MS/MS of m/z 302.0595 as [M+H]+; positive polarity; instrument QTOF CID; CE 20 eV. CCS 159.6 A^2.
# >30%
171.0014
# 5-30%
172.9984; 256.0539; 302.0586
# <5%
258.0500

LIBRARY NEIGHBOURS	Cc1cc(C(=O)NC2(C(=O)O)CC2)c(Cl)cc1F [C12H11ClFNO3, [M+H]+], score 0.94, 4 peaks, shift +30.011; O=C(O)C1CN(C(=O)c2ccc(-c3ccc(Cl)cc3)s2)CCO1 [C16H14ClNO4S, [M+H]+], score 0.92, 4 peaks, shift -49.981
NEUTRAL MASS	301.0517
FORMULA	C13H13ClFNO4
FRAGMENTS	256.0539 C12H12ClFNO2+; 171.0014 C8H5ClFO+
SMILES	Cc1cc(C(=O)N2CCOC(C(=O)O)C2)c(Cl)cc1F
